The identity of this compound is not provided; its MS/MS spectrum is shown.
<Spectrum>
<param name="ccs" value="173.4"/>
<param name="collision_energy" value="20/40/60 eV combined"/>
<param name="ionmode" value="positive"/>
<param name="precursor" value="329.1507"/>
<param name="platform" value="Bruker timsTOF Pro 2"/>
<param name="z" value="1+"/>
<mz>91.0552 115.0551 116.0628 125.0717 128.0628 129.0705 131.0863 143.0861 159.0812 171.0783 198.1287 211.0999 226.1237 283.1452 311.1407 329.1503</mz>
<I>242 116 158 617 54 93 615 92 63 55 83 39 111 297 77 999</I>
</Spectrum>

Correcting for [M+H]+, the parent compound comes out at 329.1507 - 1.0073 = 328.1434 Da.
10 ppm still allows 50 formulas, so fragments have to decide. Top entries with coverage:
C18H20N2O4 +3.4 ppm, 100%
C16H17FN6O -4.2 ppm, 95%
C12H21N6O3P +6.5 ppm, 100%
C11H17FN8O3 +8.1 ppm, 100%
Fragment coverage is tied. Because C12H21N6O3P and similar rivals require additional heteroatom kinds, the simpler C18H20N2O4 is chosen (+3.4 ppm; RDBE 10).
Taking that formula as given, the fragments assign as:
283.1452 C17H19N2O2+, loss of formic acid (or H2O + CO) (CH2O2)
131.0863 C10H11+, loss of C8H10N2O4
129.0705 C10H9+, loss of C8H12N2O4
125.0717 C6H9N2O+, loss of C12H12O3
116.0628 C9H8+, loss of C9H13N2O4
115.0551 C9H7+, loss of C9H14N2O4
91.0552 C7H7+, loss of C11H14N2O4
Cleaved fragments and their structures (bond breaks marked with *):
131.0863 *C1(c2cccc(C)c2)CC1
129.0705 *C1(c2cccc(C)c2)CC1
116.0628 *c1cccc(C2(*)CC2)c1
115.0551 *c1cccc(C2(*)CC2)c1
Annotation: Cc1cccc(C2(C(=O)OCc3cc(=O)n(C)c(=O)n3C)CC2)c1, C18H20N2O4
